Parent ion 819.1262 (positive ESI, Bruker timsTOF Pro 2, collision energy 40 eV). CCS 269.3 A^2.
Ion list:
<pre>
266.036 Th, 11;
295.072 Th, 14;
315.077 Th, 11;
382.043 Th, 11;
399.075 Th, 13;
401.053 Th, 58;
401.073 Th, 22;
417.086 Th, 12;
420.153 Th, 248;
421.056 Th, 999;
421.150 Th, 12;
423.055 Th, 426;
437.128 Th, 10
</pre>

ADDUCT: [2M+Na]+
FORMULA: C18H17ClF2N2O2S
PRECURSOR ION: C36H34Cl2F4N4NaO4S2+
